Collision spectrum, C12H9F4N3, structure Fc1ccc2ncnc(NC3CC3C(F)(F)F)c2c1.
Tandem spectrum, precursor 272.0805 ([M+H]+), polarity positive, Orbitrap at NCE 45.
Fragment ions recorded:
147.035=0.07 C8H4FN2+ | 149.051=0.11 C8H6FN2+ | 167.042=0.12 | 175.067=0.12 C10H8FN2+ | 185.051=0.08 C11H6FN2+ | 187.067=0.22 C11H8FN2+ | 188.062=0.09 C10H7FN3+ | 201.070=0.06 C11H8FN3+ | 202.078=0.05 C11H9FN3+ | 205.057=0.22 | 212.062=0.27 C12H7FN3+ | 225.064=0.38 | 232.068=1.00 C12H8F2N3+ | 245.070=0.16 | 252.075=0.15 C12H9F3N3+ | 272.081=0.14 C12H10F4N3+
